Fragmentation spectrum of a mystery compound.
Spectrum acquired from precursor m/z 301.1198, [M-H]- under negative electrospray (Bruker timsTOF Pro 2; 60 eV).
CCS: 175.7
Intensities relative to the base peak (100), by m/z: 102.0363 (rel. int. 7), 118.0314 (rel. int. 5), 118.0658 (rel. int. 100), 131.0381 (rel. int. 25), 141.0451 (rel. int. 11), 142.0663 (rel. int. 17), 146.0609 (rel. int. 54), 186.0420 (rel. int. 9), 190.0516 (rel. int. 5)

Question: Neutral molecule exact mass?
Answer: 302.1267
Question: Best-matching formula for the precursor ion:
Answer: C16H17N2O4-
Question: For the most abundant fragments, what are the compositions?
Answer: 142.0663 C10H8N-; 131.0381 C8H5NO-; 118.0658 C8H8N-
Question: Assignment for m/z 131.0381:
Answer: C8H5NO-
Question: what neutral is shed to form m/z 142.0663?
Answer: C6H9NO4
Question: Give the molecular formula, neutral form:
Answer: C16H18N2O4
Question: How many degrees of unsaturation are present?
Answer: 9
Question: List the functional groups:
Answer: carboxylic acid; amide; benzene ring
Question: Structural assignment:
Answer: CC(C)c1cc(C(=O)Nc2cccc(CCC(=O)O)c2)on1
